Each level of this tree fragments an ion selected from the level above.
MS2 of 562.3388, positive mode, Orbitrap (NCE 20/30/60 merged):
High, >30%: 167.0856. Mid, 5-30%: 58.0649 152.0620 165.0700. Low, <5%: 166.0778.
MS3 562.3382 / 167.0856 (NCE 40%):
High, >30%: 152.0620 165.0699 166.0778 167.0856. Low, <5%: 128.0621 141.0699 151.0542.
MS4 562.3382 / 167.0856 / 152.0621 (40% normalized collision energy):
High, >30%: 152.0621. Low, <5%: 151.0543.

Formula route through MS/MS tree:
C32H44N5O4+, minus C19H33N5O4 gives C13H11+, minus CH3 gives C12H8+
{"adduct": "[M+H]+", "formula": "C32H43N5O4", "smiles": "CNC(C)C(=O)NC1CN(C(=O)CC(C)C)CCC2CCC(C(=O)NC(c3ccccc3)c3ccccc3)N2C1=O"}
